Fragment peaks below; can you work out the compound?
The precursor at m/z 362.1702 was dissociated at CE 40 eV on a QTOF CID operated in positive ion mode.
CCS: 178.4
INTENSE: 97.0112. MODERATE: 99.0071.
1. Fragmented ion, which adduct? [M+H]+
2. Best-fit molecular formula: C19H24FN3OS
3. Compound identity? N-{[(2S,4S)-4-fluoro-1-[(thiophen-2-yl)methyl]pyrrolidin-2-yl]methyl}-N-methyl-3-(pyridin-4-yl)propanamide
4. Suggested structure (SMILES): CN(CC1CC(F)CN1Cc1cccs1)C(=O)CCc1ccncc1
